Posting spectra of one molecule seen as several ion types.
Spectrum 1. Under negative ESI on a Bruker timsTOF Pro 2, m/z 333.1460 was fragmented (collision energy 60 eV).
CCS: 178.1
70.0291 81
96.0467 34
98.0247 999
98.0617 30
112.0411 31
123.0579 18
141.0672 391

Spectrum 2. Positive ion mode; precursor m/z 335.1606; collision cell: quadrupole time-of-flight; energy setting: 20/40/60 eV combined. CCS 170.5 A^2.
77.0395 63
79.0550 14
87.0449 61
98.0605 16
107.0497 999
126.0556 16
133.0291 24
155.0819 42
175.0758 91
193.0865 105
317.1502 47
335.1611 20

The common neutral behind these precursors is 334.1533 from 333.1460 as [M-H]-, 334.1533 from 335.1606 as [M+H]+.
{"formula": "C17H22N2O5", "fragments": "from the [M+H]+ precursor, 193.0865 C11H13O3+, 175.0758 C11H11O2+, 107.0497 C7H7O+, 87.0449 C4H7O2+, 77.0395 C6H5+", "smiles": "C1C(C(=O)NCc2ccc(OCCCC(=O)O)cc2)CC(=O)N1C"}
